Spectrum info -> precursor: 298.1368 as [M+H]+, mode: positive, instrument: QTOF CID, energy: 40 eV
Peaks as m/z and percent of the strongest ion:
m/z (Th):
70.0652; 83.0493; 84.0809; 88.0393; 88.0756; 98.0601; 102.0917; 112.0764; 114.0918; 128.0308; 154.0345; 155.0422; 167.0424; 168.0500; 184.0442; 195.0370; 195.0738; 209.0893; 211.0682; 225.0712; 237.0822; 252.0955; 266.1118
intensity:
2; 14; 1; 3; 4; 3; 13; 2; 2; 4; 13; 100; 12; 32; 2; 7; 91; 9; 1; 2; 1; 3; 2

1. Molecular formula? C14H17F2N3O2
2. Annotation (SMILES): CON(C)C(=O)C(C(C)C)n1cnc2cc(F)c(F)cc21
